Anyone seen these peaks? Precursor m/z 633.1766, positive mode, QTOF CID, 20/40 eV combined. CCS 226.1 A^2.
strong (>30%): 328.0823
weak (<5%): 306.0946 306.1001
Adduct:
[2M+Na]+
Write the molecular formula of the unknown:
C13H12FN5O3
What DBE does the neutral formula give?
10
